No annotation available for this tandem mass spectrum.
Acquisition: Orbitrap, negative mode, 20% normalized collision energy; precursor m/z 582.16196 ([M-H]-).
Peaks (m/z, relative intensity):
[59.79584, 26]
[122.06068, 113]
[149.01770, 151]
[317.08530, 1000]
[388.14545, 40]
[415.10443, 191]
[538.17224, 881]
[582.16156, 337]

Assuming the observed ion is [M-H]-, M is 582.16196 + 1.0073 = 583.1692 Da.
Of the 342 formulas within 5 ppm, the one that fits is C31H29N5O3S2 (-3.3 ppm, RDBE 20).
Candidate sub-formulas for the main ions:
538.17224 C30H28N5OS2-, loss of carbon dioxide (CO2)
415.10443 C23H19N4S2-, loss of C8H9NO3
149.01770 C7H5N2S-, loss of C24H23N3O3S
122.06068 C7H8NO-, loss of C24H20N4O2S2
Substructure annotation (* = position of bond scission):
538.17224 *c1nc(-c2ccc3c(c2)C(=NNc2nc4ccccc4s2)CCC3)sc1CCCOc1ccc(CN)cc1
415.10443 *CCCc1sc(-c2ccc3c(c2)C(=NNc2nc4ccccc4s2)CCC3)nc1*
149.01770 *Nc1nc2ccccc2s1
122.06068 *Oc1ccc(CN)cc1
What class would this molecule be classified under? Benzenoids / Tetralins
Annotation: NCc1ccc(OCCCc2sc(-c3ccc4c(c3)C(=NNc3nc5ccccc5s3)CCC4)nc2C(=O)O)cc1, C31H29N5O3S2
